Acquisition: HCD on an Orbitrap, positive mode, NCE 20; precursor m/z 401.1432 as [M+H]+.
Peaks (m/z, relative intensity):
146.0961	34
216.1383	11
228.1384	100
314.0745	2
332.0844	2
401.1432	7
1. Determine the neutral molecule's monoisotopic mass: 400.1354
2. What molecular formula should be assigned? C22H22ClFN2O2
3. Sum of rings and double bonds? 12
4. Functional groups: amide; benzene ring; aryl fluoride; aryl chloride
5. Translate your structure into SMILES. O=C(NCc1ccc2c(c1)CCCN2C(=O)C1CCC1)c1cc(F)ccc1Cl
6. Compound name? 2-CHLORO-N-[(1-CYCLOBUTANECARBONYL-1,2,3,4-TETRAHYDROQUINOLIN-6-YL)METHYL]-5-FLUOROBENZAMIDE
